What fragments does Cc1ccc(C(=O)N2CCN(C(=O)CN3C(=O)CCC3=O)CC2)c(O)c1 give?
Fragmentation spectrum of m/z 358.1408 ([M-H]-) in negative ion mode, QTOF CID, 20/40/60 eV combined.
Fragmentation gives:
strong (>30%): 219.114 [C12H15N2O2-] 358.142 [C18H20N3O5-]
medium (5-30%): 176.072 [C10H10NO2-] 107.050 [C7H7O-] 224.106 [C10H14N3O3-]
weak (<5%): 112.041 [C5H6NO2-] 150.058 [C8H8NO2-] 156.030 98.025 [C4H4NO2-]
